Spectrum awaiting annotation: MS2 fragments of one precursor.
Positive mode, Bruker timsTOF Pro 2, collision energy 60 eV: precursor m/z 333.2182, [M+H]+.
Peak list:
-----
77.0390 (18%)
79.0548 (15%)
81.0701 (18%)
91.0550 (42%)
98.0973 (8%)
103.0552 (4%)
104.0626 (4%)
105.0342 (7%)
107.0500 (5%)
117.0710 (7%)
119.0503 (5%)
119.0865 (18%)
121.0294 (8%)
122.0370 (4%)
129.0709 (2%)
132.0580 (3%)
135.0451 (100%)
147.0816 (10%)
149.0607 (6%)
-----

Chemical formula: C19H28N2O3
Can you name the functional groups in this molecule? amide, secondary amine, benzene ring
Structure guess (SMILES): CC(=O)NC1CCC(NCC(C)(C)c2ccc3c(c2)OCO3)CC1
